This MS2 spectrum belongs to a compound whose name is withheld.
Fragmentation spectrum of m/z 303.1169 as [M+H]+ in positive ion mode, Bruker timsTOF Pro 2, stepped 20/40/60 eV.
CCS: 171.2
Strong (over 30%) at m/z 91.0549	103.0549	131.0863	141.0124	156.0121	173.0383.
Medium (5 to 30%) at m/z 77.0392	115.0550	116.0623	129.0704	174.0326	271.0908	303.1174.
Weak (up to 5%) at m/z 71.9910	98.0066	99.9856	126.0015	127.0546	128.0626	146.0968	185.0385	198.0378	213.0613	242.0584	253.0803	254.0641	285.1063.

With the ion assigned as [M+H]+, the free molecule has mass 303.1169 - 1.0073 = 302.1096.
Candidates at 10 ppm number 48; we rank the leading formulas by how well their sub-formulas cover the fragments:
C16H18N2O2S +2.4 ppm, 98%
C13H19FN2O3S -1.4 ppm, 96%
C14H12F2N6 +1.6 ppm, 80%
C11H13F3N6O -2.2 ppm, 80%
Coverage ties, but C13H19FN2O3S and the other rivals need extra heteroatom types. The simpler C16H18N2O2S is right (+2.4 ppm; RDBE 9).
Working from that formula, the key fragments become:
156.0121 C6H6NO2S+, loss of C10H13N
141.0124 C5H5N2OS+, loss of C11H14O
131.0863 C10H11+, loss of C6H8N2O2S
129.0704 C10H9+, loss of C6H10N2O2S
116.0623 C9H8+, loss of C7H11N2O2S
103.0549 C8H7+, loss of C8H12N2O2S
91.0549 C7H7+, loss of C9H12N2O2S
Spectrum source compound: c1cccc(C2(CNC(=O)c3csc(COC)n3)CC2)c1, C16H18N2O2S.
